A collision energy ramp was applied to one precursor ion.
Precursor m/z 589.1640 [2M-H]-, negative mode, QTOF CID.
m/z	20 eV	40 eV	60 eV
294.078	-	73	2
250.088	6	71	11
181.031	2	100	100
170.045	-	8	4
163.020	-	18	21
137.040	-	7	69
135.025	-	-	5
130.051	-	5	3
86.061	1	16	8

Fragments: 294.078 C14H13FNO5-; 250.088 C13H13FNO3-; 163.020 C9H4FO2-; 137.040 C8H6FO-; 86.061 C4H8NO-
Formula: C14H14FNO5
Smiles: O=C(O)C1COCCN1C(=O)C1Cc2cc(F)ccc2O1
